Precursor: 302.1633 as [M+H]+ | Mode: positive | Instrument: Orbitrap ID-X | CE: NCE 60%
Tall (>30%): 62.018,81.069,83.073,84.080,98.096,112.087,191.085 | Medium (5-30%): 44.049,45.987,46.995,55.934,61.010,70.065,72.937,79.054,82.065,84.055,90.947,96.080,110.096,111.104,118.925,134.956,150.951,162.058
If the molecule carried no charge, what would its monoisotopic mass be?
301.1572
Chemical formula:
C12H23N5O2S
Any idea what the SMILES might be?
CCn1c(C)nnc1CN1CCCCC1CS(N)(=O)=O
